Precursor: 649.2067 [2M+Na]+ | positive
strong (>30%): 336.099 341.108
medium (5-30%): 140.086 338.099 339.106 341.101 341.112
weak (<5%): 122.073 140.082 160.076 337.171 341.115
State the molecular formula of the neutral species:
C13H19N3O4S
Index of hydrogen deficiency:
6
What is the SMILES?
N1C(=O)CCC1CNS(=O)(=O)N1CCCC1c1ccco1
MS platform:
Bruker timsTOF Pro 2
CE:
40 eV
Collision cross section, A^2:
235.2
